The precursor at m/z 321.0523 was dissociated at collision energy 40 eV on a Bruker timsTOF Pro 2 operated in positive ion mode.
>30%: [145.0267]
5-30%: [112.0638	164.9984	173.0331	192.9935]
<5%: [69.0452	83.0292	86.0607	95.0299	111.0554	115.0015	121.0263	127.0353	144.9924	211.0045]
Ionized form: [M+H]+
Which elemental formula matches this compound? C12H11F3N2O3S
Can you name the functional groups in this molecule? aniline nitrogen, sulfonamide, benzene ring, trifluoromethyl
Annotated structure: O=S(=O)(Nc1c(C)noc1C)c1ccc(C(F)(F)F)cc1
